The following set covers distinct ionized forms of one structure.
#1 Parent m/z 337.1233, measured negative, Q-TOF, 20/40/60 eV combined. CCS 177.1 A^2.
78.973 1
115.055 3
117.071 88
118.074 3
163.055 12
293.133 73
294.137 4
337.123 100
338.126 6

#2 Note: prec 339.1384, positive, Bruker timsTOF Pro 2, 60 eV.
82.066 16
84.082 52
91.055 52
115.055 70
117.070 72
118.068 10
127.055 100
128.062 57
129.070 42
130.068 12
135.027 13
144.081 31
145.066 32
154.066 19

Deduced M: 338.1306 from 337.1233 as [M-H]-; 338.1311 from 339.1384 as [M+H]+.
- Best-fit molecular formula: C16H22N2O4S
- MS2 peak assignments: from the [M+H]+ precursor, 128.062 C10H8+; 127.055 C10H7+; 117.070 C9H9+; 115.055 C9H7+; 84.082 C5H10N+
- Assigned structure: CC1CCN(S(=O)(=O)N2CC(C(=O)O)C(c3ccccc3)C2)C1
- Proper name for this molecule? rac-(3R,4S)-1-[(3-methylpyrrolidin-1-yl)sulfonyl]-4-phenylpyrrolidine-3-carboxylic acid
